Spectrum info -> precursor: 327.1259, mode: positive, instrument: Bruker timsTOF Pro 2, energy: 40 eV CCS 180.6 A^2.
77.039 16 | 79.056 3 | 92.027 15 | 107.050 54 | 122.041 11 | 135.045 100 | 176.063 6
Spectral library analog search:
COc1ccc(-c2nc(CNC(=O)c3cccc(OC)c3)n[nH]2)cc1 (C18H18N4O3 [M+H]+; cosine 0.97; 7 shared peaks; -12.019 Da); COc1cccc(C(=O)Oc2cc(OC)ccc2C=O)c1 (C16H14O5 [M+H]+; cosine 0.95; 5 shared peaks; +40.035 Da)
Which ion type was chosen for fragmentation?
[M+H]+
Which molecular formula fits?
C17H15FN4O2
Annotate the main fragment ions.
176.063 C9H7FN3+, 135.045 C8H7O2+
Compound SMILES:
COc1cccc(C(=O)NCc2nc(-c3ccc(F)cc3)n[nH]2)c1
